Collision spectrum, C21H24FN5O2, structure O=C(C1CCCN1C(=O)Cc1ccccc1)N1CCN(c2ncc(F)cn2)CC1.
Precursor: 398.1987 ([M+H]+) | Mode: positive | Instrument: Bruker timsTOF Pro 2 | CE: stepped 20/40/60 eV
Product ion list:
m/z 70.0656 intensiteit 73
m/z 91.0547 intensiteit 22
m/z 188.1074 intensiteit 100
m/z 216.1021 intensiteit 73
m/z 398.1992 intensiteit 4
Ion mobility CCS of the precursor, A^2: 182.6
